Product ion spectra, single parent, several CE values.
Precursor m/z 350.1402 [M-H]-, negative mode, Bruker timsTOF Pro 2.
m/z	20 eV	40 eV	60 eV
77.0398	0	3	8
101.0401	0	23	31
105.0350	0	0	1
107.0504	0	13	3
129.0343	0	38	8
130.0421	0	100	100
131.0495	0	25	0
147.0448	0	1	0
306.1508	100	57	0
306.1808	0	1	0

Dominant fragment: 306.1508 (C20H20NO2-) at low energy, 130.0421 (C9H6O-) at high energy.
fragments: 306.1508 C20H20NO2-, 131.0495 C9H7O-, 130.0421 C9H6O-, 129.0343 C9H5O-, 107.0504 C7H7O-, 101.0401 C8H5-
formula: C21H21NO4
smiles: C(=O)(O)c1cc2cc(CN3CC(c4ccccc4)OCC3C)ccc2o1
